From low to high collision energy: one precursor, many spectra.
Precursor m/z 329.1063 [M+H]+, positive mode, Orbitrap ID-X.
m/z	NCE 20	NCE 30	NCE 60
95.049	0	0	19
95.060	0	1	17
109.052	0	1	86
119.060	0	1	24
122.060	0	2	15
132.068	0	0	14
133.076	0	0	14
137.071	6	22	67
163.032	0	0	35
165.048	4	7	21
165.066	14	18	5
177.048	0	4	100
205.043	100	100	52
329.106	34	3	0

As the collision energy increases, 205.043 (C10H9N2OS+) gives way to 177.048 (C9H9N2S+) as the dominant ion.
{"fragments": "205.043 C10H9N2OS+; 177.048 C9H9N2S+; 165.066 C8H9N2O2+; 165.048 C8H9N2S+; 163.032 C8H7N2S+; 137.071 C7H9N2O+; 133.076 C8H9N2+; 132.068 C8H8N2+", "formula": "C16H16N4O2S", "smiles": "Cc1ccc(C=NNC(=O)CSc2nc3ccccc3n2C)o1"}
